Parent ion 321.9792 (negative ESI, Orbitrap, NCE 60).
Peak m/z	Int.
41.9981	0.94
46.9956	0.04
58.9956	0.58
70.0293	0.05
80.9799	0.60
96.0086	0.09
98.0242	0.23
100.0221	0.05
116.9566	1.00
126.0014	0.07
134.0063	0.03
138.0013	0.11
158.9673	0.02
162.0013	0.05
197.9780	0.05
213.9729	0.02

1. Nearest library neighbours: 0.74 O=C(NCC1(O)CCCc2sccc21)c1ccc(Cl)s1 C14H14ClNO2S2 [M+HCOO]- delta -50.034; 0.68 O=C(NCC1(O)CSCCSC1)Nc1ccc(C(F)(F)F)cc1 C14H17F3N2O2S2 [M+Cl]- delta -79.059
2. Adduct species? [M-H]-
3. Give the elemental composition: C11H14ClNO2S3
4. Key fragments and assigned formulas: 116.9566 C4H2ClS-, 98.0242 C4H4NO2-, 80.9799 C4HS-, 58.9956 C2H3S-, 41.9981 CNO-
5. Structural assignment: O=C(NCC1(O)CSCCSC1)c1ccc(Cl)s1
